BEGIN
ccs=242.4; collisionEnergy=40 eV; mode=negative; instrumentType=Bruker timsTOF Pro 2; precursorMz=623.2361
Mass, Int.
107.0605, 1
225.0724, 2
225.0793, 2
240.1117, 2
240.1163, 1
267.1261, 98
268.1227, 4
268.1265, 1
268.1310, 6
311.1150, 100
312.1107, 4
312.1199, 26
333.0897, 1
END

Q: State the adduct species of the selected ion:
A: [2M-H]-
Q: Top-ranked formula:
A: C16H16N4O3
Q: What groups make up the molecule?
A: carboxylic acid, amide, nitrile, benzene ring, pyrazole
Q: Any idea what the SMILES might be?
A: CC(C)(C(=O)O)n1cc(NC(=O)c2cccc(CC#N)c2)cn1
